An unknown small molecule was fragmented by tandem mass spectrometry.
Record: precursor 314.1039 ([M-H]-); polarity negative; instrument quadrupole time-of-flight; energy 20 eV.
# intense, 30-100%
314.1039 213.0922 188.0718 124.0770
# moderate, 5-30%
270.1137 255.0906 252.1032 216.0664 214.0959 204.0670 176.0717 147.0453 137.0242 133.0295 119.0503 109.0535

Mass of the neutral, [M-H]- basis: 314.1039 + 1.0073 = 315.1112 Da
We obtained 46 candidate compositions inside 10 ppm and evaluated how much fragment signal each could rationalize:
C10H17N7O3S -0.6 ppm, 96%
C17H17NO5 +1.6 ppm, 98%
C12H18ClN5O3 +4.3 ppm, 98%
Equal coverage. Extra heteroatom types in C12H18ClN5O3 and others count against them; C17H17NO5 stands (+1.6 ppm, RDBE 10).
Identify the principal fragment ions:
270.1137 C16H16NO3-, loss of carbon dioxide (CO2)
255.0906 C15H13NO3-, loss of C2H3O2
252.1032 C16H14NO2-, loss of CH2O3
204.0670 C11H10NO3-, loss of C6H6O2
188.0718 C11H10NO2-, loss of C6H6O3
176.0717 C10H10NO2-, loss of C7H6O3
124.0770 C7H10NO-, loss of C10H6O4
Structure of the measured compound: 5-{[1-(2,3-dihydro-1-benzofuran-3-yl)-N-methylformamido]methyl}-2-methylfuran-3-carboxylic acid, C17H17NO5, Cc1oc(CN(C)C(=O)C2COc3ccccc32)cc1C(=O)O.
Note: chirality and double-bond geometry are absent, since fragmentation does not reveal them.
